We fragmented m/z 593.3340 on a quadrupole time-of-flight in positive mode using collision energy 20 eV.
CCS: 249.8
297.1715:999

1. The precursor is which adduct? [2M+H]+
2. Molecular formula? C17H20N4O
3. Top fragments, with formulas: 297.1715 C17H21N4O+
